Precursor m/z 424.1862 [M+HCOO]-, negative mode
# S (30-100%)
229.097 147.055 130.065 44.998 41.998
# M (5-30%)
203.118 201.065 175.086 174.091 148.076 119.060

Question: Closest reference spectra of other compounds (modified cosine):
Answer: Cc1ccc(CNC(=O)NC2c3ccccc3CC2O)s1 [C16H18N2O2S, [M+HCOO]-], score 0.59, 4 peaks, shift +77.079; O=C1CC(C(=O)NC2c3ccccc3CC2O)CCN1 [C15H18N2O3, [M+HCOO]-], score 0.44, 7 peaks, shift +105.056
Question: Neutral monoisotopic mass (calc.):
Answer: 379.1896
Question: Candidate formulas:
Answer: C14H26F5N3O3 (-3.8 ppm), C22H25N3O3 (-4.2 ppm), C14H27ClFN7O2 (-5.0 ppm); 28 CHNOPSFCl formulas within 5 ppm
Question: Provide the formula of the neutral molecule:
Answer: C22H25N3O3
Question: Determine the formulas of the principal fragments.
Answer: 229.097 C13H13N2O2-; 203.118 C12H15N2O-; 201.065 C11H9N2O2-; 175.086 C10H11N2O-; 148.076 C9H10NO-; 147.055 C8H7N2O-; 130.065 C9H8N-; 41.998 CNO-
Question: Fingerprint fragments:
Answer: 41.998 = cyanate
Question: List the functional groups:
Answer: amide; alcohol; urea; benzene ring
Question: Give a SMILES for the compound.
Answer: O=C(NCc1cccc(NC(=O)C2CCC2)c1)NC1c2ccccc2CC1O
Question: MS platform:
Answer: Orbitrap ID-X
Question: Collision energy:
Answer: NCE 60%
